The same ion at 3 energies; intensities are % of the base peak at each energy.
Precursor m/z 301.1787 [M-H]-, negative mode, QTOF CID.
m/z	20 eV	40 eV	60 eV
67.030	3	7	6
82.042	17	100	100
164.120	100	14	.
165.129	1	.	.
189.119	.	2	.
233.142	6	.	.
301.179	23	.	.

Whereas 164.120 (C9H14N3-) is the most intense fragment under gentle conditions, 82.042 (C3H4N3-) prevails under harsh ones.
Fragments: 164.120 C9H14N3-; 82.042 C3H4N3-
Formula: C15H22N6O
Smiles: O=C(NCCn1ccnc1)Nc1ccnn1C1CCCCC1
Name: 1-(1-cyclohexyl-1H-pyrazol-5-yl)-3-[2-(1H-imidazol-1-yl)ethyl]urea
